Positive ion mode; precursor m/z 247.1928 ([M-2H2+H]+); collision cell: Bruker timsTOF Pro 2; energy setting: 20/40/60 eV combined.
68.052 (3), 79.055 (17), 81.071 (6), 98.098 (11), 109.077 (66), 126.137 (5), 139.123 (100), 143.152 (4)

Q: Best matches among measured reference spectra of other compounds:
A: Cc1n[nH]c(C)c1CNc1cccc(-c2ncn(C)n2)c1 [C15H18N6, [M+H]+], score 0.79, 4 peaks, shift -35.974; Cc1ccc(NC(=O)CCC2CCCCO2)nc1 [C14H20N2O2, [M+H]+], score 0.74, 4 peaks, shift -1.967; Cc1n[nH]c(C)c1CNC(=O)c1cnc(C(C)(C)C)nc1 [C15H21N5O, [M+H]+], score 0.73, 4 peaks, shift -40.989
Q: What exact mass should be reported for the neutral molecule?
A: 250.2157
Q: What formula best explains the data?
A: C14H26N4
Q: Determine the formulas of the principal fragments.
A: 139.123 C8H15N2+, 109.077 C6H9N2+, 98.098 C6H12N+, 81.071 C6H9+, 79.055 C6H7+
Q: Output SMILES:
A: C(NCC1(N(C)C)CCCC1)c1c(C)n[nH]c1C
